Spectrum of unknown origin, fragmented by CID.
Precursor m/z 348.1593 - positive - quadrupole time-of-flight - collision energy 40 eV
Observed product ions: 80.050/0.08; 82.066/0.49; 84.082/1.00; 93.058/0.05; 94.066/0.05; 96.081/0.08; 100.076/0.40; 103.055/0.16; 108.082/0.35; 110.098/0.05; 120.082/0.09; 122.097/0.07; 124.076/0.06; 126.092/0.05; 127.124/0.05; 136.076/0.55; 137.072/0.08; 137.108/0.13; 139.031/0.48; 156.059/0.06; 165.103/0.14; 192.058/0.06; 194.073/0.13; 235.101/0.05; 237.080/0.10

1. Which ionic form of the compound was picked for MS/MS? [M+H]+
2. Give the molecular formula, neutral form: C17H22ClN5O
3. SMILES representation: Cc1c(C(=O)NCCc2cccc(Cl)c2)nnn1C1CCNCC1
4. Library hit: N-[2-(3-chlorophenyl)ethyl]-5-methyl-1-(piperidin-4-yl)-1H-1,2,3-triazole-4-carboxamide
